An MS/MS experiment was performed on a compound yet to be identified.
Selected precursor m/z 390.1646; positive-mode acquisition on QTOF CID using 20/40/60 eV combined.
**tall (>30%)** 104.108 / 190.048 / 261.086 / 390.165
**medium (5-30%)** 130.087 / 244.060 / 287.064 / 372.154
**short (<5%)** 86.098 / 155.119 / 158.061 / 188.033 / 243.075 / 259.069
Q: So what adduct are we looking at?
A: [M+H]+
Q: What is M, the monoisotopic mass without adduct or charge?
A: 389.1562
Q: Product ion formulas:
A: 372.154 C17H21F3N3O3+, 261.086 C11H12F3N2O2+, 190.048 C8H7F3NO+, 130.087 C6H12NO2+, 104.108 C5H14NO+
Q: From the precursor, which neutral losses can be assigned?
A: H2O (water) to 372.154
Q: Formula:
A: C17H22F3N3O4
Q: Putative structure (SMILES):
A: N(C(=O)N(C)C(CC)CO)C1CCN(c2cccc(OC(F)(F)F)c2)C1=O
